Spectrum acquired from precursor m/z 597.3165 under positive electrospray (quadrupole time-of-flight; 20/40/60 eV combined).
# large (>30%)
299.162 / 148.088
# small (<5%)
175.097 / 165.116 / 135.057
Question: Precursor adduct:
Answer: [2M+H]+
Question: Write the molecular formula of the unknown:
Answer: C15H18N6O
Question: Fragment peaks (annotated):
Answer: 299.162 C15H19N6O+, 148.088 C8H10N3+, 135.057 C7H7N2O+
Question: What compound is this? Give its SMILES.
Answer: Cc1ncc(C(=O)N2CCCC2c2ccc(N)nn2)c(C)n1
